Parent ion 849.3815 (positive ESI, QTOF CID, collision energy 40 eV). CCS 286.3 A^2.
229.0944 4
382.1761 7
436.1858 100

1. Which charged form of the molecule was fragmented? [2M+Na]+
2. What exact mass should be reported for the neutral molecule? 413.1951
3. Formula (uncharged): C22H27N3O5
4. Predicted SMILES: CCCc1c(C(=O)Nc2ccc(OC)c(N3CCCC3=O)c2)[nH]c(C)c1C(=O)OC
